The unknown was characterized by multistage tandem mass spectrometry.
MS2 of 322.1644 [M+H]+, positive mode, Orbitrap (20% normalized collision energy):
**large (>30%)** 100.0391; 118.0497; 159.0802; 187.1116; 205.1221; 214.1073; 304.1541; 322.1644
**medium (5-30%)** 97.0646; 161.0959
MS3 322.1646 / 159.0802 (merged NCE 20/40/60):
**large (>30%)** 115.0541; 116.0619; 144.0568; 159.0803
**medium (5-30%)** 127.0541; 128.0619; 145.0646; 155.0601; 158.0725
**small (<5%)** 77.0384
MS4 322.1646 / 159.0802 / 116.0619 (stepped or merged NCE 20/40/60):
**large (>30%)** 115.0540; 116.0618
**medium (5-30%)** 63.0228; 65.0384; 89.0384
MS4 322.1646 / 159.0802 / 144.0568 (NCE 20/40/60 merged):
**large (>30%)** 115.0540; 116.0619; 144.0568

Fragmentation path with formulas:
C17H24NO5+, minus C6H13NO4 gives C11H11O+, minus C2H3O gives C9H8+
C17H24NO5+, minus C6H13NO4 gives C11H11O+, minus CH3 gives C10H8O+
Question: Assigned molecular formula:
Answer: C17H23NO5
Question: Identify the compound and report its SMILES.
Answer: COc1ccc(C2(CNC(=O)CCC(=O)O)CCOCC2)cc1
Question: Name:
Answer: 4-({[4-(4-methoxyphenyl)tetrahydro-2H-pyran-4-yl]methyl}amino)-4-oxobutanoic acid
